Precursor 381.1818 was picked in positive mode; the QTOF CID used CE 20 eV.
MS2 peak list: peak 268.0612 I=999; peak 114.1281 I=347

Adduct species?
[M+H]+
Monoisotopic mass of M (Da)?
380.1736
Formula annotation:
C22H24N2O4
Elemental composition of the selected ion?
C22H25N2O4+
Interpreted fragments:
268.0612 C15H10NO4+, 114.1281 C7H16N+
Identify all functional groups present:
amide; benzene ring
Molecular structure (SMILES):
CN(C(=O)c1ccccc1NC(=O)c1cccc2c1OCO2)C1CCCCC1
